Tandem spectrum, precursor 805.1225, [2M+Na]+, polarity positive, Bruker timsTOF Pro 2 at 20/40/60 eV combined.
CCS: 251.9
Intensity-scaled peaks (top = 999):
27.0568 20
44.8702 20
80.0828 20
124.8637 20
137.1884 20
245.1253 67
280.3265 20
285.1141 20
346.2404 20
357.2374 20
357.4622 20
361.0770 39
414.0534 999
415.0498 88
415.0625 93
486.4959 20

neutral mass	391.0660
precursor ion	C34H34N6NaO8S4+
formula	C17H17N3O4S2
rdbe	11
groups	methoxy; sulfonamide; benzene ring; pyrrolidine; thiophene
smiles	c1cc(-c2noc(C3CCCN3S(=O)(=O)c3cccs3)n2)ccc1OC
name	3-(4-methoxyphenyl)-5-[1-(thiophene-2-sulfonyl)pyrrolidin-2-yl]-1,2,4-oxadiazole
